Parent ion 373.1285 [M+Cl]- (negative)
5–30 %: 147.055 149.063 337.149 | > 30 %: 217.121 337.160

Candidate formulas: C18H27ClN2S (+2.2 ppm), C16H26N4S2 (-2.3 ppm), C8H19F5N8O (-3.3 ppm), C16H18N8O (-3.7 ppm), C13H27N2O6P (-4.7 ppm); 47 CHNOPSFCl formulas within 10 ppm. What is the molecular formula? C16H18N8O. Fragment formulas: 217.121 C10H13N6-, 147.055 C8H7N2O-. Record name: 4-{2-methyl-[1,2,4]triazolo[1,5-a]pyrazin-5-yl}-N-(pyridin-4-yl)piperazine-1-carboxamide. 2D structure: Cc1nc2cncc(N3CCN(C(=O)Nc4ccncc4)CC3)n2n1. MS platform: Bruker timsTOF Pro 2. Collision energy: stepped 20/40/60 eV. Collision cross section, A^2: 194.8.
